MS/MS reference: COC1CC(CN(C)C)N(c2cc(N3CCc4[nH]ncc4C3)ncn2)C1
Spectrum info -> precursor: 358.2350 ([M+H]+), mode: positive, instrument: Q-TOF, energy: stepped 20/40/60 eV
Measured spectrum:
[Mz = 358.237; RelativeIntensity = 0.97; label = C18H28N7O+ | Mz = 313.178; RelativeIntensity = 0.95; label = C16H21N6O+ | Mz = 257.115; RelativeIntensity = 0.09; label = C12H13N6O+ | Mz = 241.120; RelativeIntensity = 0.07; label = C12H13N6+ | Mz = 219.125; RelativeIntensity = 1.00; label = C11H15N4O+ | Mz = 187.098; RelativeIntensity = 0.18; label = C10H11N4+ | Mz = 147.067; RelativeIntensity = 0.11; label = C7H7N4+ | Mz = 135.067; RelativeIntensity = 0.03; label = C6H7N4+]
CCS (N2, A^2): 193.9
